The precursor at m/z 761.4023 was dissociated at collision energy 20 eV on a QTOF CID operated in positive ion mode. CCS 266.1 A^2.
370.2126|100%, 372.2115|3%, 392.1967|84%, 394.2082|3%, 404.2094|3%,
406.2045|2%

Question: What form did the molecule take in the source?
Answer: [2M+Na]+
Question: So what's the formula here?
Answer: C21H27N3O3
Question: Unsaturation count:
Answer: 10
